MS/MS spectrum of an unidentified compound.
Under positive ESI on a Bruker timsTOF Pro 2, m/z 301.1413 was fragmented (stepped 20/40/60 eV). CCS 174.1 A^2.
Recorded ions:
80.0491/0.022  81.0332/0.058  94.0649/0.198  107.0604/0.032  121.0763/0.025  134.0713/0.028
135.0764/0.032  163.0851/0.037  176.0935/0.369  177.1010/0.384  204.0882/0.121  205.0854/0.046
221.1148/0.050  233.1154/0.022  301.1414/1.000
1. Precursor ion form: [M+H]+
2. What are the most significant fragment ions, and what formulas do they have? 221.1148 C9H13N6O+; 205.0854 C8H9N6O+; 204.0882 C9H10N5O+; 176.0935 C8H10N5+; 94.0649 C6H8N+; 81.0332 C5H5O+
3. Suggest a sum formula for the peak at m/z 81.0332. C5H5O+
4. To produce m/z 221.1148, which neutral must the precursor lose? C5H4O
5. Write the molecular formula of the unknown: C14H16N6O2
6. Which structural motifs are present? amide, aniline nitrogen, furan, pyrimidine
7. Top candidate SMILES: Cc1nc2nc(N)nn2c(C)c1CC(=O)NCc1ccco1
